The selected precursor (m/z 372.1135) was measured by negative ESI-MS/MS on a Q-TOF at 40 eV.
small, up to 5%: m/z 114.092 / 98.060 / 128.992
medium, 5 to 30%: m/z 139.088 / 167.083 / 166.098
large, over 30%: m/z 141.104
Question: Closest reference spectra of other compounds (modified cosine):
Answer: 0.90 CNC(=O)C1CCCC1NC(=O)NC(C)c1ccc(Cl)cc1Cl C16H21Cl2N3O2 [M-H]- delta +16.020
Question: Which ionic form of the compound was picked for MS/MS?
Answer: [M+HCOO]-
Question: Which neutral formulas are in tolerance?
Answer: C8H18F5N5OS (+0.2 ppm), C15H19ClFN3O2 (+1.0 ppm), C9H22N5O4PS (+7.0 ppm), C18H15F2N3O (-9.2 ppm); 45 CHNOPSFCl formulas within 10 ppm
Question: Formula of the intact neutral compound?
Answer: C15H19ClFN3O2
Question: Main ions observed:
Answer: 166.098 C8H12N3O-; 141.104 C7H13N2O-; 139.088 C7H11N2O-
Question: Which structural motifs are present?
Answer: amide; urea; benzene ring; aryl fluoride; aryl chloride
Question: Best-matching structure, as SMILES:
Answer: CNC(=O)C1CCCC1NC(=O)NCc1ccc(Cl)cc1F
